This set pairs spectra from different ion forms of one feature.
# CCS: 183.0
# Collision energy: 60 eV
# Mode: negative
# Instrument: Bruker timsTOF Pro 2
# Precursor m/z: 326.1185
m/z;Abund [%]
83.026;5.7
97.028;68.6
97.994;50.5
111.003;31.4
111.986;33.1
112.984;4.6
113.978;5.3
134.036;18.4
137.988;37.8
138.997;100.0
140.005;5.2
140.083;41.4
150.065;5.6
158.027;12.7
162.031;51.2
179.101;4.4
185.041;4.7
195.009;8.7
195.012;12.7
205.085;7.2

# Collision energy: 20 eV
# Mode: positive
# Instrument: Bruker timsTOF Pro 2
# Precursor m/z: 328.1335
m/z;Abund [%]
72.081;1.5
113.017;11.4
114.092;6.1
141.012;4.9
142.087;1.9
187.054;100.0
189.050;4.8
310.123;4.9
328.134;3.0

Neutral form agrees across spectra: 327.1258 from 326.1185 as [M-H]-; 327.1262 from 328.1335 as [M+H]+.
Chemical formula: C14H21N3O4S
Base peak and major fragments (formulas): from the [M+H]+ precursor, 310.123 C14H20N3O3S+; 187.054 C7H11N2O2S+; 141.012 C5H5N2OS+; 114.092 C6H12NO+; 113.017 C4H5N2S+
SMILES: CCOC(=O)Cc1csc(NC(=O)C(NC(C)=O)C(C)C)n1
